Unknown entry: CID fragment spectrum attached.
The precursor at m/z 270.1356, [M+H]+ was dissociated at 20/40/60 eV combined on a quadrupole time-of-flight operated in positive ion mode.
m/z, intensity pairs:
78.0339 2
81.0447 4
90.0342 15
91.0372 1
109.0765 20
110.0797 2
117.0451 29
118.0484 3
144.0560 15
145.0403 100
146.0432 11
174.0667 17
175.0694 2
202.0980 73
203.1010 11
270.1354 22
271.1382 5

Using [M+H]+, the arithmetic 270.1356 - 1.0073 gives 269.1283 Da for M.
Candidates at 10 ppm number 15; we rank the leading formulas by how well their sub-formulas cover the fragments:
C14H15N5O +2.5 ppm, 89%
C6H17ClFN9 +1.4 ppm, 71%
C11H16FN5O2 -1.8 ppm, 23%
C12H20N3O2P -3.7 ppm, 23%
C13H20ClN3O -4.3 ppm, 13%
Going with C14H15N5O here - most fragments fit it, +2.5 ppm off, RDBE 10.
Explained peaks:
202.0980 C11H12N3O+, loss of C3H4N2
174.0667 C9H8N3O+, loss of C5H8N2
145.0403 C8H5N2O+, loss of C6H11N3
144.0560 C8H6N3+, loss of C6H10N2O
117.0451 C7H5N2+, loss of C7H11N3O
109.0765 C6H9N2+, loss of C8H7N3O
90.0342 C6H4N+, loss of C8H12N4O
81.0447 C4H5N2+, loss of C10H11N3O
This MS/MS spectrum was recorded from O=C(NCCCn1cccn1)c1cn2ccccc2n1, which has the formula C14H15N5O.
